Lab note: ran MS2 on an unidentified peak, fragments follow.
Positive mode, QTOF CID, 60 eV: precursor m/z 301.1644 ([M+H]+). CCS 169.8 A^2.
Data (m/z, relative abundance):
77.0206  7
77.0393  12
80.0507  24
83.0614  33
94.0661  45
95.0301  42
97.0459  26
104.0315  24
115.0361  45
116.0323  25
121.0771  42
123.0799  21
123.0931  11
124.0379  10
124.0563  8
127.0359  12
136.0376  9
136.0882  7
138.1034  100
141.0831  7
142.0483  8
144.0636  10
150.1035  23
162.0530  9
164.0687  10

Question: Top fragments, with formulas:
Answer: 138.1034 C7H12N3+, 121.0771 C7H9N2+, 116.0323 C5H4F2N+, 115.0361 C6H5F2+, 94.0661 C6H8N+
Question: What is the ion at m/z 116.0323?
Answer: C5H4F2N+
Question: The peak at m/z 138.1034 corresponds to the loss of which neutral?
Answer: C7H8F3N
Question: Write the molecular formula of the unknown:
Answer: C14H19F3N4
Question: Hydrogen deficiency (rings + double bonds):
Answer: 6
Question: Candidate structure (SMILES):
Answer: CCc1nc(C)cc(NCC23CNCC2(C(F)(F)F)C3)n1
